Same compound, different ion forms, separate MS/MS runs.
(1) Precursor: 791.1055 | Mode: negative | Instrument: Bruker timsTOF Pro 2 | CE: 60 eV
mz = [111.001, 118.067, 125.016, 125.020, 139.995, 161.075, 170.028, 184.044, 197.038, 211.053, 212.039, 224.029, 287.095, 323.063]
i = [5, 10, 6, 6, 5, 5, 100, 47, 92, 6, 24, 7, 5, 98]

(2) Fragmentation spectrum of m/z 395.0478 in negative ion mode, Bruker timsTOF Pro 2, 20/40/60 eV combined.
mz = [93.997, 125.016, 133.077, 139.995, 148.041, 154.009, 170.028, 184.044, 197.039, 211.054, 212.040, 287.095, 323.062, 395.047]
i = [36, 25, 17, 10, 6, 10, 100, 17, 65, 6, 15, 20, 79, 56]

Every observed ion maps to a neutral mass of 396.0564 from 791.1055 as [2M-H]-; 396.0551 from 395.0478 as [M-H]-.
Formula	C17H17ClN2O5S
Fragments	from the [M-H]- precursor, 323.062 C15H16ClN2O2S-; 197.039 C8H9N2O2S-; 170.028 C7H8NO2S-; 125.016 C7H6Cl-; 93.997 CH4NO2S-
Smiles	CNS(=O)(=O)c1ccc(C(=O)N(CC(=O)O)Cc2ccc(Cl)cc2)cc1
